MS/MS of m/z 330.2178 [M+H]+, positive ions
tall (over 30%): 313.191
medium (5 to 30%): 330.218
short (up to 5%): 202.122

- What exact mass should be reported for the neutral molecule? 329.2103
- Top-ranked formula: C19H27N3O2
- Resolved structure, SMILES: NC(=O)N1CCCC(C(=O)N2CCCC(c3ccccc3)CC2)C1
- Instrument: Orbitrap ID-X
- CE: 20% (normalized)
